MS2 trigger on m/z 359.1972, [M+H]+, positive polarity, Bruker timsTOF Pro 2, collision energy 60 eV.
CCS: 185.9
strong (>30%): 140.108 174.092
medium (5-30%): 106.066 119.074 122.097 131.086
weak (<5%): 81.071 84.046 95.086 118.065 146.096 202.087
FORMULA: C20H26N2O4
SMILES: O=C(O)CCC1CCCCN1C(=O)Cc1ccc(N2CCCC2=O)cc1
